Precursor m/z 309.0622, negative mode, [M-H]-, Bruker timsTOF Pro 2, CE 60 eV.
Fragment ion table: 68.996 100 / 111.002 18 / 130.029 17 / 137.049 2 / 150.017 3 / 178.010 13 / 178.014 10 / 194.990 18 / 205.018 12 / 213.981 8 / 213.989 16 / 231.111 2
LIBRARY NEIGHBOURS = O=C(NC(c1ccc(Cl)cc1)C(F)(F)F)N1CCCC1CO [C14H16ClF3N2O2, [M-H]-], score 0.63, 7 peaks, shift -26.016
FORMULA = C12H14ClF3N2O2
SMILES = c1(C(NC(=O)N(C)CCO)C(F)(F)F)ccc(Cl)cc1
NAME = 1-[1-(4-chlorophenyl)-2,2,2-trifluoroethyl]-3-(2-hydroxyethyl)-3-methylurea
